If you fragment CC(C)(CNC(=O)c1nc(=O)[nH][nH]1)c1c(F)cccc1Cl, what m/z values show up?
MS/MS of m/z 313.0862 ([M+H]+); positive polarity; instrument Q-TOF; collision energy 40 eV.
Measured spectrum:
Low abundance, below 5%	84.020 [C2H2N3O+]
Less abundant, 5-30%	129.041 [C3H5N4O2+],157.022 [C8H7ClF+]
Abundant, above 30% of base peak	112.015 [C3H2N3O2+],143.007
